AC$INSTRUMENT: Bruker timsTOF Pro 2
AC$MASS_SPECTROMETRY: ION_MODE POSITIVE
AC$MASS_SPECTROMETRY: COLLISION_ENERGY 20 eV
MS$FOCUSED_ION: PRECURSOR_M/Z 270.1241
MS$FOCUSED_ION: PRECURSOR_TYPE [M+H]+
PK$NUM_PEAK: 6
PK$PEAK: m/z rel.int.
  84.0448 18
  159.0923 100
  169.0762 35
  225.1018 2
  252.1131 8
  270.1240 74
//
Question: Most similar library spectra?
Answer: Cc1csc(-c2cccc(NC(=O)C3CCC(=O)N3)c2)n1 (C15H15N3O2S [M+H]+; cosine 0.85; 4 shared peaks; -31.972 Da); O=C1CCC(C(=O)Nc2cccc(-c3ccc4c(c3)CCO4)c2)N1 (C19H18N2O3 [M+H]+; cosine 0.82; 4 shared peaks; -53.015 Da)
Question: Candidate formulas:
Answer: C15H15N3O2 (+1.5 ppm), C9H21Cl2N5 (-2.1 ppm), C7H19N5O4S (+3.9 ppm), C7H20ClN7S (-7.9 ppm), C9H20ClN3O4 (+9.6 ppm); 19 CHNOPSFCl formulas within 10 ppm
Question: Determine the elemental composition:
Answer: C15H15N3O2
Question: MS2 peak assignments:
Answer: 252.1131 C15H14N3O+; 169.0762 C11H9N2+; 159.0923 C10H11N2+; 84.0448 C4H6NO+
Question: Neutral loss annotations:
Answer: H2O (water) to 252.1131
Question: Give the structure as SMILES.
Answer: N(C(=O)C1CCC(=O)N1)c1cc(C)cc2cccnc12
